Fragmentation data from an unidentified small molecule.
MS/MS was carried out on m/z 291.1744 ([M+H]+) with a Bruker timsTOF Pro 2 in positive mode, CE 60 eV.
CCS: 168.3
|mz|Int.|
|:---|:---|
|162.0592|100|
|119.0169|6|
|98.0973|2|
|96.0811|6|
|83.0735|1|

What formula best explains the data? C13H26N2O3S. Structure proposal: CC(C)N(C(=O)CN(C)C1CCS(=O)(=O)C1)C(C)C.
